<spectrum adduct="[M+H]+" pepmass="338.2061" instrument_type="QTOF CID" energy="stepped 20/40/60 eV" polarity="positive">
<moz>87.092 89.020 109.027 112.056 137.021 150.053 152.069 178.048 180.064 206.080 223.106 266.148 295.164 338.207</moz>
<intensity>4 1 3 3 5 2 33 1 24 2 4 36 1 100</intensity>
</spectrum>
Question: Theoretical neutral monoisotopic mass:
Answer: 337.1977
Question: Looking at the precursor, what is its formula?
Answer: C15H27F3N3O2+
Question: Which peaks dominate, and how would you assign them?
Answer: 266.148 C11H19F3N3O+; 223.106 C9H14F3N2O+; 180.064 C7H9F3NO+; 152.069 C6H9F3N+; 137.021 C5H4F3O+; 109.027 C4H4F3+; 87.092 C4H11N2+
Question: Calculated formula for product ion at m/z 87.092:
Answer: C4H11N2+
Question: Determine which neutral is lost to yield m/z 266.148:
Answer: C4H8O
Question: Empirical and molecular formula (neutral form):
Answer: C15H26F3N3O2
Question: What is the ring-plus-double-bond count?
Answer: 3
Question: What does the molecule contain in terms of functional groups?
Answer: amide, alcohol, tertiary amine, piperazine, pyrrolidine, trifluoromethyl
Question: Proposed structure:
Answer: FC(F)(F)C1CN(C)CC1C(=O)N1CCN(C(C)(C)CO)CC1
Question: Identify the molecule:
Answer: 2-methyl-2-{4-[1-methyl-4-(trifluoromethyl)pyrrolidine-3-carbonyl]piperazin-1-yl}propan-1-ol
